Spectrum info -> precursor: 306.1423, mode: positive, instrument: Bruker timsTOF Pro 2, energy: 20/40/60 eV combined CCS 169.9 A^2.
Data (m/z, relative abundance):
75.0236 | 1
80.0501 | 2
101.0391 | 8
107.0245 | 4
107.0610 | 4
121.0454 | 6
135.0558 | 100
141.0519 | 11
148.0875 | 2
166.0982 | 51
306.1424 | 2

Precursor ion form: [M+H]+
Neutral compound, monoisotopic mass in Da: 305.1340
Calculated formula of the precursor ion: C16H18F2N3O+
Annotate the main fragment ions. 166.0982 C8H12N3O+; 141.0519 C8H7F2+; 135.0558 C7H7N2O+
Any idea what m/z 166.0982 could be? C8H12N3O+
Proposed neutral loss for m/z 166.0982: C8H6F2
What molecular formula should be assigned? C16H17F2N3O
Double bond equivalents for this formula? 9
functional_groups: amide, benzene ring, imidazole, aryl fluoride
What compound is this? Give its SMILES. CC(c1cc(F)ccc1F)N(C)C(=O)c1cn2c(n1)CCC2
